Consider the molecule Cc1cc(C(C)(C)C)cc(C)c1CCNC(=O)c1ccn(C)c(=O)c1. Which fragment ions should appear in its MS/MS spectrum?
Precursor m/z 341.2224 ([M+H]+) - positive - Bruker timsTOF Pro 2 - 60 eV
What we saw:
80.0498	20	C5H6N+
91.0543	19	C7H7+
105.0703	38	C8H9+
109.0524	100	C6H7NO+
131.0857	26	C10H11+
133.1017	34	C10H13+
159.1171	40	C12H15+
174.1402	14	C13H18+
CCS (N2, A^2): 184.9
